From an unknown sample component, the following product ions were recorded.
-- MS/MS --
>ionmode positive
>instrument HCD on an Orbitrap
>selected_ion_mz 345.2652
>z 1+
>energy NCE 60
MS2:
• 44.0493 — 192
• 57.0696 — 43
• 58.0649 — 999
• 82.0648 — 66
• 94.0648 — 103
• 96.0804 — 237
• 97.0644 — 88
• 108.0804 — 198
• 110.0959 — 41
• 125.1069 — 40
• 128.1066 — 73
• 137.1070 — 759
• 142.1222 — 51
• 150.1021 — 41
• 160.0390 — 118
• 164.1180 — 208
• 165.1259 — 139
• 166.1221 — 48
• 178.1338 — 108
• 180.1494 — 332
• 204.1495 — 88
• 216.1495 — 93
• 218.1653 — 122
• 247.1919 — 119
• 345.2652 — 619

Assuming [M+H]+, what neutral mass results? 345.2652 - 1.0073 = 344.2579 Da.
Accurate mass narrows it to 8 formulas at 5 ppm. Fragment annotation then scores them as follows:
C20H32N4O +0.9 ppm, 97%
C17H33FN4O2 -2.4 ppm, 85%
C18H37N2O2P -3.9 ppm, 74%
Preferred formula C20H32N4O -- +0.9 ppm, RDBE 7, strongest fragment support.
So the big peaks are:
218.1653 C13H20N3+, loss of C7H13NO
180.1494 C10H18N3+, loss of C10H15NO
165.1259 C9H15N3+, loss of C11H18NO
164.1180 C9H14N3+, loss of C11H19NO
137.1070 C8H13N2+, loss of C12H20N2O
108.0804 C7H10N+, loss of C13H23N3O
96.0804 C6H10N+, loss of C14H23N3O
58.0649 C3H8N+, loss of C17H25N3O
44.0493 C2H6N+, loss of C18H27N3O
The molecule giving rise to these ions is CC(C)(C)c1ccc(N2CC3CN(CC4CCCOC4)CC3C2)nn1 (C20H32N4O).
